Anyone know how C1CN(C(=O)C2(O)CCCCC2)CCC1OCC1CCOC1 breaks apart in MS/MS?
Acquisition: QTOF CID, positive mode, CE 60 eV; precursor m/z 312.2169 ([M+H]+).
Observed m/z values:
big peaks [above 30% of base peak]	79.055 [C6H7+],81.071 [C6H9+],84.082 [C5H10N+]
mid-size peaks [5-30%]	77.039 [C6H5+],82.066 [C5H8N+],109.065 [C7H9O+]
small peaks [below 5%]	99.081 [C6H11O+],110.097 [C7H12N+],164.144 [C11H18N+],266.212 [C16H28NO2+]
